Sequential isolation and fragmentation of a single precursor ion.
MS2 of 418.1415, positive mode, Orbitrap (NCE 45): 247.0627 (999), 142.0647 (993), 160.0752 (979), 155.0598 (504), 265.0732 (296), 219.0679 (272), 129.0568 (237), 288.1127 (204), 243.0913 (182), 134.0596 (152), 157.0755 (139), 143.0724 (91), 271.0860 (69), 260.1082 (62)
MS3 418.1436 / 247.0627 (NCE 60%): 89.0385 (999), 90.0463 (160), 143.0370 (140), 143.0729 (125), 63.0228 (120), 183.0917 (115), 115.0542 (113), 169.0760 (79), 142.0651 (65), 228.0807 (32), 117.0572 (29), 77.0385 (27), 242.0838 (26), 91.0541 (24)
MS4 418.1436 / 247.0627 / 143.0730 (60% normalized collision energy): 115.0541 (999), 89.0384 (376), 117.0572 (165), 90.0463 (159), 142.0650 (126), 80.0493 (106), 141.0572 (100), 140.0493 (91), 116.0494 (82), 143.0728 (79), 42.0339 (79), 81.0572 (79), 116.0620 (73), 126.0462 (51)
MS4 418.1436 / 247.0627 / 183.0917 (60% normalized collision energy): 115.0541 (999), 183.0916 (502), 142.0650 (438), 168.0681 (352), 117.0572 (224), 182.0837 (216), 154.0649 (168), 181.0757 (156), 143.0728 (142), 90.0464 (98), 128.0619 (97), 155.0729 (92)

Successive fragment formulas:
C23H21ClN5O+, minus C10H9N3 gives C13H12ClN2O+, minus CHClO gives C12H11N2+
Precursor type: [M+H]+. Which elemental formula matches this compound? C23H20ClN5O. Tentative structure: Cc1nn(Cc2cccc(C(=O)NN=Cc3cccc4cccnc34)c2)c(C)c1Cl.
